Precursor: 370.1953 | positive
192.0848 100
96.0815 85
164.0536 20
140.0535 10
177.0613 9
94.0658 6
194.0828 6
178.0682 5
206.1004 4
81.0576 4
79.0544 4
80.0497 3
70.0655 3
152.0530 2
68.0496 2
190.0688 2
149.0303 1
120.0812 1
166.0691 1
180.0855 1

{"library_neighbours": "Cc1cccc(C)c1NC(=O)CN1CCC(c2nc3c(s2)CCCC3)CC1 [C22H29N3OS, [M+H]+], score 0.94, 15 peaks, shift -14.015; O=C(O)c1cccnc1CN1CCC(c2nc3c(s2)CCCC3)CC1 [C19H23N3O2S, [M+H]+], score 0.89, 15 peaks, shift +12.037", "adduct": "[M+H]+", "formula": "C21H27N3OS", "smiles": "Cc1ccccc1NC(=O)CN1CCC(c2nc3c(s2)CCCC3)CC1", "instrument": "Bruker timsTOF Pro 2", "collision_energy": "60 eV", "ccs": "192.4"}
